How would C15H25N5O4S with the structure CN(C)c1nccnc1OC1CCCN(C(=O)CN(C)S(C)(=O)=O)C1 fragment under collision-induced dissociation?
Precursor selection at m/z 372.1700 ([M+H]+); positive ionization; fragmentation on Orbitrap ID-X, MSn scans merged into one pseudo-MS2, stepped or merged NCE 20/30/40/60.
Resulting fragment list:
m/e	140.0817	44.0495	112.0756	122.0268	125.0582	58.0287	233.0952	69.0446	190.0532	98.0474	84.0806	96.0555
rel. int.	1.000	0.846	0.811	0.595	0.465	0.275	0.205	0.175	0.148	0.113	0.109	0.101
